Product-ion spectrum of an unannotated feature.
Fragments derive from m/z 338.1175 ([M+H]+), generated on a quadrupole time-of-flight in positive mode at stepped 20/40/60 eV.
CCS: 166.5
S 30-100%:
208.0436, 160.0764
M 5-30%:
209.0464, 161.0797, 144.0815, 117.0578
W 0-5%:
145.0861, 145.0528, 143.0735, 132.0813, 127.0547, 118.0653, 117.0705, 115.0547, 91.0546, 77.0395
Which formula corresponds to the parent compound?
C15H19N3O4S
Best-matching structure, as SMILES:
Cc1c(S(=O)(=O)N2CCOCC2C(N)=O)c2ccccc2n1C
